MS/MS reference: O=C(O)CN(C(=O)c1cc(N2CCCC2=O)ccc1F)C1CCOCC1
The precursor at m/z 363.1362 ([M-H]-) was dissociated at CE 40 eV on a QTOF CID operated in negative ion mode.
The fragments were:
# big peaks [> 30 %]
158.0602	178.0681	214.0751
# mid-size peaks [5–30 %]
92.0500	215.0733
# small peaks [≤ 5 %]
216.0646	241.1315	269.1283	299.1413
